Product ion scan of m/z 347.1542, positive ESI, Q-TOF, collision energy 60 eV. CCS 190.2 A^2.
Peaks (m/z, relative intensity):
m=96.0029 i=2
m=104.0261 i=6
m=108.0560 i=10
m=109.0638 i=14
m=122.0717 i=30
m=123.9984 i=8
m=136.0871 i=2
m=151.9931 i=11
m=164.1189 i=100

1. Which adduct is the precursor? [M+H]+
2. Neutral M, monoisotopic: 346.1463
3. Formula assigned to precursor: C17H23N4O2S+
4. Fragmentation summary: 164.1189 C9H14N3+, 122.0717 C6H8N3+, 108.0560 C5H6N3+
5. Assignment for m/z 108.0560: C5H6N3+
6. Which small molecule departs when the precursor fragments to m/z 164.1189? C8H9NO2S
7. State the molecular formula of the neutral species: C17H22N4O2S
8. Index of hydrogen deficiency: 9
9. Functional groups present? amide, benzene ring
10. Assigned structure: CS(=O)c1ccc(C(=O)NCCc2nnc3n2CCCCC3)cc1
